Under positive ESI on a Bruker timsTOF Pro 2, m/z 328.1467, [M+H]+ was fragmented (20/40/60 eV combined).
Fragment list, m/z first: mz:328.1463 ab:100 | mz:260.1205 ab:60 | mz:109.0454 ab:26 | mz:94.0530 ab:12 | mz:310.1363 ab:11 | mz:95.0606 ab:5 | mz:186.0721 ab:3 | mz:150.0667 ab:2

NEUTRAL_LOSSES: H2O (water) to 310.1363
Anyone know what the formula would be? C18H18FN3O2
Give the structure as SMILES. CN(Cc1ccccc1F)C(=O)c1ccnc(NC(=O)C2CC2)c1
